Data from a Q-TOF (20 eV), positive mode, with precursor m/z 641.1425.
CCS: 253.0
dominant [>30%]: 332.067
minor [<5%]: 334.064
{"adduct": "[2M+Na]+", "formula": "C15H16ClNO4", "precursor_ion": "C30H32Cl2N2NaO8+", "rdbe": "8"}
